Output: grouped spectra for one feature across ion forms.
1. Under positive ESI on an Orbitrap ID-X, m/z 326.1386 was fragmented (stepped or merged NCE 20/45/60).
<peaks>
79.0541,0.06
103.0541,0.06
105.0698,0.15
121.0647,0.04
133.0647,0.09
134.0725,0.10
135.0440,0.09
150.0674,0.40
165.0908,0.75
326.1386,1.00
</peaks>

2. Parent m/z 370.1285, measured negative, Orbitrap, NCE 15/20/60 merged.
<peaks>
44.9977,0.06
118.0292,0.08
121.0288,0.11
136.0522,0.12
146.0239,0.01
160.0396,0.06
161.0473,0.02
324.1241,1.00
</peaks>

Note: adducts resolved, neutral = 325.1313 from 326.1386 as [M+H]+, 325.1303 from 370.1285 as [M+HCOO]-.
Empirical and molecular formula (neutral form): C19H19NO4. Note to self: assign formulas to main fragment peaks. from the [M+HCOO]- precursor, 160.0396 C9H6NO2-, 136.0522 C8H8O2-, 121.0288 C7H5O2-. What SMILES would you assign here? COc1ccc(CCNc2cc(=O)oc3ccccc23)cc1OC.
